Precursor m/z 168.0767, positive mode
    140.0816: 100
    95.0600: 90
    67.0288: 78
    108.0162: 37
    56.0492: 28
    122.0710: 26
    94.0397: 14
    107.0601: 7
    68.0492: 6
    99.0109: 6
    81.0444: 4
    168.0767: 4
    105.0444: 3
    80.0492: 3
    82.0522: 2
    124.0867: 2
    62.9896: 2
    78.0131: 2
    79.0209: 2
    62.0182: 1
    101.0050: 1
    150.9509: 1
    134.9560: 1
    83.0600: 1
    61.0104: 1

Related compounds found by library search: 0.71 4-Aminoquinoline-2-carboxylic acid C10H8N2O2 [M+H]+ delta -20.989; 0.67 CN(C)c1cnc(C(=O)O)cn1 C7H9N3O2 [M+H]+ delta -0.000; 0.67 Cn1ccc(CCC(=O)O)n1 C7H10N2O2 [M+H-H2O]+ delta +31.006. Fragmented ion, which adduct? [M+H]+. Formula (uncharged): C7H9N3O2. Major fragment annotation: 140.0816 C6H10N3O+, 122.0710 C6H8N3+, 107.0601 C6H7N2+, 105.0444 C6H5N2+, 94.0397 C4H4N3+, 81.0444 C4H5N2+. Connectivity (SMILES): CCNc1cncc(C(=O)O)n1. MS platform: Orbitrap ID-X. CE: NCE 30%.
